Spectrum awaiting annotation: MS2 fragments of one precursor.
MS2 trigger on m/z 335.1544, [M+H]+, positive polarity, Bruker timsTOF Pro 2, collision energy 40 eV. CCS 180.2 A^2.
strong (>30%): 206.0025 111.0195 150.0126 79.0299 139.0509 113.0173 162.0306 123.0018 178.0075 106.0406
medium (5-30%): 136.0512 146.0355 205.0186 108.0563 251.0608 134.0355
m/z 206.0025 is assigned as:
C8H4N3O2S+
Predicted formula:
C16H22N4O2S
Molecular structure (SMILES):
CCC(CC)CN(CC)C(=O)c1coc(Sc2ncccn2)n1
